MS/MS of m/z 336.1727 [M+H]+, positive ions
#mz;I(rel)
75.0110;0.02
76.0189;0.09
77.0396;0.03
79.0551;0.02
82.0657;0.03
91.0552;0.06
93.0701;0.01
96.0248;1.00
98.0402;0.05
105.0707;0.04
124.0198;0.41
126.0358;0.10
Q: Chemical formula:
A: C17H22FN3O3
Q: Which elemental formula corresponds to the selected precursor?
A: C17H23FN3O3+
Q: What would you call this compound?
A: (2R,3R)-2-{[1-(5-fluoropyridine-3-carbonyl)piperidin-4-yl]methyl}oxolane-3-carboxamide
Q: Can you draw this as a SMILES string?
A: NC(=O)C1CCOC1CC1CCN(C(=O)c2cncc(F)c2)CC1
Q: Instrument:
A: Bruker timsTOF Pro 2
Q: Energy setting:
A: 60 eV
Q: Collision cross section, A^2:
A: 173.3
